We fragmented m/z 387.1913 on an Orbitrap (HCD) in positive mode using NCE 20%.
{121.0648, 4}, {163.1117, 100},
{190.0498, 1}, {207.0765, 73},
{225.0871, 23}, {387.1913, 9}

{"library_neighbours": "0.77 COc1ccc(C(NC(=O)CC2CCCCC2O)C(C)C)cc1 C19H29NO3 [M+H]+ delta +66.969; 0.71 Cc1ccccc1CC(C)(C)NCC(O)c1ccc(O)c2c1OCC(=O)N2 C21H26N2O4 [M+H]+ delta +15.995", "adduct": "[M+H]+", "formula": "C21H26N2O5", "fragments": "225.0871 C10H13N2O4+; 207.0765 C10H11N2O3+; 163.1117 C11H15O+; 121.0648 C8H9O+", "diagnostic_ions": "121.0648 = methoxybenzyl", "class": "Organoheterocyclic compounds > Benzoxazines > Benzoxazinones", "groups": "lactam; phenol; alcohol; methoxy; secondary amine; benzene ring", "name": "Olodaterol", "smiles": "COc1ccc(CC(C)(C)NCC(O)c2cc(O)cc3c2OCC(=O)N3)cc1"}
